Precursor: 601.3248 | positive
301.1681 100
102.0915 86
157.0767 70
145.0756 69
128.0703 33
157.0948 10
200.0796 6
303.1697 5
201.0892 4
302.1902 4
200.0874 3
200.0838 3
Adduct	[2M+H]+
Formula	C16H20N4O2
Smiles	n1ccc(-c2ccc(CNC(=O)N3CCOC(C)C3)cc2)[nH]1
Instrument	Bruker timsTOF Pro 2
Collision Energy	40 eV
Ccs	251.9
